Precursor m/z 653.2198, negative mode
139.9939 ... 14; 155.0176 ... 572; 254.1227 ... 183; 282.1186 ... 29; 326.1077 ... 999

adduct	[2M-H]-
formula	C15H21NO5S
precursor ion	C30H41N2O10S2-
groups	carboxylic acid, amide, sulfone, benzene ring
smiles	CC(C)(C)CN(CC(=O)O)C(=O)c1ccc(S(C)(=O)=O)cc1
instrument	Bruker timsTOF Pro 2
collision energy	stepped 20/40/60 eV
ccs	247.7
